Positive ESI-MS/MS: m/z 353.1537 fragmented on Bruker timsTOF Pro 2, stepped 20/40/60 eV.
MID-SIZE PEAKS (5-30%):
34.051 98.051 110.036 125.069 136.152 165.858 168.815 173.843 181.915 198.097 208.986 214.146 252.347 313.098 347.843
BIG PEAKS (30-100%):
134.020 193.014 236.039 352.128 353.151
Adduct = [M+H]+
Formula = C17H24N2O4S
Groups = amide, sulfonamide, benzene ring, piperidine
Smiles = Cc1cccc(S(=O)(=O)N2CCC(C3CCC(C(N)=O)O3)CC2)c1
